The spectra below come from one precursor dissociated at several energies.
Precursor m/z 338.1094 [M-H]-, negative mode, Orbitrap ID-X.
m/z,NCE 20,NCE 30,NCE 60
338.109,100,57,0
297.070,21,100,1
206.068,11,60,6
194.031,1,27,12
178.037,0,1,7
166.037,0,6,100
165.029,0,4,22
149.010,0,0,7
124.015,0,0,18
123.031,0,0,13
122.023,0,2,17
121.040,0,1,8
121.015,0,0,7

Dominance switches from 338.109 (C13H16N5O6-) to 166.037 (C5H4N5O2-) across the collision energy range.
Molecular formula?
C13H17N5O6
Likely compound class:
Nucleosides, nucleotides, and analogues / Purine nucleosides
Write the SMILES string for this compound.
C=CCn1c(=O)n(C2OC(CO)C(O)C2O)c2[nH]c(N)nc(=O)c21
